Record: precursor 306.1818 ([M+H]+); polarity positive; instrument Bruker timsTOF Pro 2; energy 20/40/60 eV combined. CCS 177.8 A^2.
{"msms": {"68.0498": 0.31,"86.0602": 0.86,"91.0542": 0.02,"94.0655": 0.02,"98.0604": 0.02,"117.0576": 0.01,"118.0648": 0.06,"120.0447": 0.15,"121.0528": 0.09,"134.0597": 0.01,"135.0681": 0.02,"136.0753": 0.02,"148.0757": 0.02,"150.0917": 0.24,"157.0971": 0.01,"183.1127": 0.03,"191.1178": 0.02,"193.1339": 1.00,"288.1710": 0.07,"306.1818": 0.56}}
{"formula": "C16H23N3O3", "smiles": "COc1ccccc1N1CCN(C(=O)C2CC(O)CN2)CC1"}
